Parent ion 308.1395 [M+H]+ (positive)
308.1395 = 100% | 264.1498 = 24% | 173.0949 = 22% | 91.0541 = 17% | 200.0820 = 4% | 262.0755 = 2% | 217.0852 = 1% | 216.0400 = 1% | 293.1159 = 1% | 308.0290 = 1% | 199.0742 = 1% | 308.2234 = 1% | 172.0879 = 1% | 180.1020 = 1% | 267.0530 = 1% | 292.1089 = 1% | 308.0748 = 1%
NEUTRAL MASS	307.1321
FORMULA	C18H17N3O2
SMILES	Cc1cc(NNC(=O)OCc2ccccc2)c2ccccc2n1
INSTRUMENT	Orbitrap ID-X
COLLISION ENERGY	NCE 20%
